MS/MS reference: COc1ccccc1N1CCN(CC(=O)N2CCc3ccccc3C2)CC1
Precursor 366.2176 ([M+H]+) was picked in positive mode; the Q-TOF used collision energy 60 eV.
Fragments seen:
190.1106:100 175.0869:36 162.0919:17 134.0603:39 120.0451:16 70.0654:22
Ion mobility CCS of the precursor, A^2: 195.8
